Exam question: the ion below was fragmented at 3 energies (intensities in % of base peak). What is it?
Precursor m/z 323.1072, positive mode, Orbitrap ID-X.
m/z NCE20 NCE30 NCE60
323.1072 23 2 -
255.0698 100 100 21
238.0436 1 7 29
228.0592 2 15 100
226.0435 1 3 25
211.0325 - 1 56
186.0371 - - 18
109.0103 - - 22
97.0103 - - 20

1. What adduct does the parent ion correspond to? [M+H]+
2. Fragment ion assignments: 255.0698 C13H11N4S+, 238.0436 C13H8N3S+, 109.0103 C6H5S+, 97.0103 C5H5S+
3. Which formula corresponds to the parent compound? C16H14N6S
4. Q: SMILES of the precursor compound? c1cnc2ncnc(NCC(c3ccsc3)n3cccn3)c2c1
